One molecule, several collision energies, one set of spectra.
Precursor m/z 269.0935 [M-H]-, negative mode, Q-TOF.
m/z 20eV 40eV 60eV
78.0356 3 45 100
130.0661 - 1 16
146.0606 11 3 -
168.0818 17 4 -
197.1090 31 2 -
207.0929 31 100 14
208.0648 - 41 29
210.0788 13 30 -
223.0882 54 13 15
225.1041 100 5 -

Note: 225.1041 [C14H13N2O-] is the top peak at low CE, replaced by 78.0356 [C5H4N-] once the energy is high.
1. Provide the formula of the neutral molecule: C15H14N2O3
2. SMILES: Cc1ccc(N(C)C(=O)c2cccnc2)c(C(=O)O)c1
